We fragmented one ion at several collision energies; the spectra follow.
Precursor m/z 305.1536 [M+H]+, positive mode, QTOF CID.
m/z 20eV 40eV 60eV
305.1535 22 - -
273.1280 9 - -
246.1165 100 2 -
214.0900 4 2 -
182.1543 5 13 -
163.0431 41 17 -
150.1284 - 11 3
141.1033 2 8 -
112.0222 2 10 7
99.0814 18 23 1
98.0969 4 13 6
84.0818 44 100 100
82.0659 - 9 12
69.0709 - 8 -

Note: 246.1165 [C11H20NO3S+] is the top peak at low CE, replaced by 84.0818 [C5H10N+] once the energy is high.
- What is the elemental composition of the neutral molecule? C13H24N2O4S
- Give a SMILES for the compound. CNC(=O)C1CCCCN1S(=O)(=O)C1(CCOC)CC1
